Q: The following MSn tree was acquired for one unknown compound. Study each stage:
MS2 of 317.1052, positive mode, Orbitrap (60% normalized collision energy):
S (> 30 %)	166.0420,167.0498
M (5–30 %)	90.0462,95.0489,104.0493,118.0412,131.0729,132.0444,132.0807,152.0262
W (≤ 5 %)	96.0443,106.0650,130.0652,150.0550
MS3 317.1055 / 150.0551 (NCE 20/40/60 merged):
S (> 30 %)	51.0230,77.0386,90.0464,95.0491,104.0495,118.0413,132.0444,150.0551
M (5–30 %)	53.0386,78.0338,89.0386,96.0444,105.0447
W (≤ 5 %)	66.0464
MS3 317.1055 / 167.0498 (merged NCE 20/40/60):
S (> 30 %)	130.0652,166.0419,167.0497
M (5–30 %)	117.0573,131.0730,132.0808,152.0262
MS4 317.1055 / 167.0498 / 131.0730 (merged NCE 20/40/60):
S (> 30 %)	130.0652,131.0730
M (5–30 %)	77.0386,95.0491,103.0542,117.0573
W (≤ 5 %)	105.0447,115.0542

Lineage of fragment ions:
C17H18ClN2O2+, minus C9H10ClN gives C8H8NO2+
{"adduct": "[M+H]+", "formula": "C17H17ClN2O2", "smiles": "O=C(NO)c1ccc(CN2CCCc3cc(Cl)ccc32)cc1"}
